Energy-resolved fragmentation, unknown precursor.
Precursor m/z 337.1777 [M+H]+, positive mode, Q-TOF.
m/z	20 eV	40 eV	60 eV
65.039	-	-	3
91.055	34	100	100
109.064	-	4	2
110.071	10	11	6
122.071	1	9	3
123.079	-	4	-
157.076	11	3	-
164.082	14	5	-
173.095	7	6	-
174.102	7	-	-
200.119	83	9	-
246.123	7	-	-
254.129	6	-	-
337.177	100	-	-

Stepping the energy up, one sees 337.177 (C18H21N6O+) lose its lead to 91.055 (C7H7+).
1. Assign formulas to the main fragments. 200.119 C12H14N3+; 164.082 C8H10N3O+; 157.076 C10H9N2+; 110.071 C5H8N3+; 91.055 C7H7+
2. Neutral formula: C18H20N6O
3. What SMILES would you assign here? Cn1cc(N2CCC(Nc3cnn(Cc4ccccc4)c3)C2=O)cn1
4. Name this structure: 3-[(1-benzyl-1H-pyrazol-4-yl)amino]-1-(1-methyl-1H-pyrazol-4-yl)pyrrolidin-2-one
